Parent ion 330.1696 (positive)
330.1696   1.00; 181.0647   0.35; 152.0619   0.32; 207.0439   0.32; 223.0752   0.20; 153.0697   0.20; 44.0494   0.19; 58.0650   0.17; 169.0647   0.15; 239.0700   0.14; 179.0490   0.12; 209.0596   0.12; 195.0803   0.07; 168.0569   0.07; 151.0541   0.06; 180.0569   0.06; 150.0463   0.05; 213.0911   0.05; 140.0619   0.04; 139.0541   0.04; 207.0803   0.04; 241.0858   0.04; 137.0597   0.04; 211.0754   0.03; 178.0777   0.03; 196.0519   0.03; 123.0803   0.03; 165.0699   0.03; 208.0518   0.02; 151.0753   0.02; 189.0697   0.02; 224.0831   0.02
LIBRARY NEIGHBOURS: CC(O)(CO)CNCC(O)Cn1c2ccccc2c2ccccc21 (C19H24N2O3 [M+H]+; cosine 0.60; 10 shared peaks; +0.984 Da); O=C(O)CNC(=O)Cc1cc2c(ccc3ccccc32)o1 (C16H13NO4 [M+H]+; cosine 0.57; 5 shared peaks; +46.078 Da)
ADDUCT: [M+H]+
FORMULA: C19H23NO4
PRECURSOR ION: C19H24NO4+
FRAGMENTS: 223.0752 C15H11O2+, 181.0647 C13H9O+, 153.0697 C12H9+
SMILES: COC1=CC2C3Cc4ccc(OC)c(O)c4C2(CCN3C)CC1=O
NAME: Sinomenine
MAIN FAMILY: Menispermaceae
INSTRUMENT: Orbitrap ID-X, MSn scans merged into one pseudo-MS2
COLLISION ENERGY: stepped or merged NCE 20/40/45/60
